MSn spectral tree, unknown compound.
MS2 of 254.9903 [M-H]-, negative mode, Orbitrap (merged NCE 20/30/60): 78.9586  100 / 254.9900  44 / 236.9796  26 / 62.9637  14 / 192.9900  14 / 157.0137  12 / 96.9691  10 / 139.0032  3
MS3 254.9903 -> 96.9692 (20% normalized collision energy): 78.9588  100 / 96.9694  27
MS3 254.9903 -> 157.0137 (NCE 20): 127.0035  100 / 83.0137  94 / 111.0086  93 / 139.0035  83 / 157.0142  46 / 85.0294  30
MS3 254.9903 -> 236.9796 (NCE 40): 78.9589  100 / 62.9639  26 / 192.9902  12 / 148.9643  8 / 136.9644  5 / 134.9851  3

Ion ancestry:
C6H8O9P- -(C6H6O5)-> H2O4P-
C6H8O9P- -(H3O4P)-> C6H5O5-
C6H8O9P- -(H2O)-> C6H6O8P-
1. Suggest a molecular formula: C6H9O9P
2. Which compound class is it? Furanones
3. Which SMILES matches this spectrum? O=C1OC(C(O)CO)C(O)=C1OP(=O)(O)O
4. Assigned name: L-Ascorbic acid 2-phosphate
